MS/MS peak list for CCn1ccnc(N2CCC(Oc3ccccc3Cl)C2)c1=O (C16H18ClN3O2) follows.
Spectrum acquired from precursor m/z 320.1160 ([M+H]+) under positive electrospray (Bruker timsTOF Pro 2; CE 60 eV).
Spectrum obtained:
|m/e|int|
|---:|---:|
|69.0451|300|
|83.0481|254|
|97.0400|637|
|111.0431|422|
|124.0508|1000|
|136.0508|348|
|152.0824|786|
|164.0820|541|
